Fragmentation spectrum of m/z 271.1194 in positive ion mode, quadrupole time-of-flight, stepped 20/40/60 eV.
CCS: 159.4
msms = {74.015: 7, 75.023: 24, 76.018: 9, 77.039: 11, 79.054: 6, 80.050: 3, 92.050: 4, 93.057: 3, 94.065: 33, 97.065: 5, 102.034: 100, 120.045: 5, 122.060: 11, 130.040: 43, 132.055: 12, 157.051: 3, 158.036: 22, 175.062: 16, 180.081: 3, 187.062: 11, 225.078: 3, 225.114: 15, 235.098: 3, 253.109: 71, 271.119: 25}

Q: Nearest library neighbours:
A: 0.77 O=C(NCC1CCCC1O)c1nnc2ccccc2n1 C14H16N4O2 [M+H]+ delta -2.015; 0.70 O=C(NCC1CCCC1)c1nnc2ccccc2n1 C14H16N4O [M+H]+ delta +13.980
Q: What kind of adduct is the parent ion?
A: [M+H]+
Q: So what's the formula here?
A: C14H14N4O2
Q: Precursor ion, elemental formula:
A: C14H15N4O2+
Q: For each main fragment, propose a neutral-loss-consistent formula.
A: 253.109 C14H13N4O+; 130.040 C7H4N3+; 102.034 C7H4N+; 94.065 C6H8N+; 75.023 C6H3+
Q: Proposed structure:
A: O=C(c1nnc2ccccc2n1)N1CC(O)C2(CC2)C1
